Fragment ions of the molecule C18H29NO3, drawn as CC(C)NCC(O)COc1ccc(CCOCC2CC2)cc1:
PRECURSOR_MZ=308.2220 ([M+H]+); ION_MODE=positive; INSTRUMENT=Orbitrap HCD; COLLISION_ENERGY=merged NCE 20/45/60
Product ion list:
+++ (over 30%): 56.0492,72.0804,308.2220
++ (5 to 30%): 55.0540,58.0649,74.0597,91.0539,98.0961,105.0695,116.1067,121.0645,133.0646,159.0803,161.0960
+ (up to 5%): 84.0805,177.0911
